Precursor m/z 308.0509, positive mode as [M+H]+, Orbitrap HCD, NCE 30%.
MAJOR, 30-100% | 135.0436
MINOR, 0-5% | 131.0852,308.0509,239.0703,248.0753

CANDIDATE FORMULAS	C9H13ClF3NO5 (+0.6 ppm), C15H14ClNO2S (+0.8 ppm), C10H17ClF3NS2 (-2.2 ppm), C9H9F3N5O2P (-3.2 ppm), C10H9ClF3N5O (-3.7 ppm); 31 CHNOPSFCl formulas within 5 ppm
FORMULA	C15H14ClNO2S
SMILES	COc1ccc(C(=O)N2CCc3sc(Cl)cc3C2)cc1
